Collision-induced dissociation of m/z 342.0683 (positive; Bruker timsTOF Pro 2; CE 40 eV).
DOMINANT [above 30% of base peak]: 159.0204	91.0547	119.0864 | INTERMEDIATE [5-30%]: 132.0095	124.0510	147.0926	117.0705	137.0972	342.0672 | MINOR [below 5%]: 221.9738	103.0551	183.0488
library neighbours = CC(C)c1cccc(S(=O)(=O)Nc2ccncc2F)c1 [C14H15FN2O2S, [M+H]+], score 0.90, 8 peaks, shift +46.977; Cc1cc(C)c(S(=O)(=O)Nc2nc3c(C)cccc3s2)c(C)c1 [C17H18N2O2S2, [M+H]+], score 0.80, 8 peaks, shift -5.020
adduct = [M+H]+
neutral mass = 341.0601
formula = C14H16ClN3O3S
fragments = 221.9738 C5H5ClN3O3S+, 124.0510 C5H6N3O+, 119.0864 C9H11+, 117.0705 C9H9+, 91.0547 C7H7+
smiles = CCCc1ccc(S(=O)(=O)Nc2cnn(C)c(=O)c2Cl)cc1
name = N-(5-chloro-1-methyl-6-oxo-1,6-dihydropyridazin-4-yl)-4-propylbenzene-1-sulfonamide
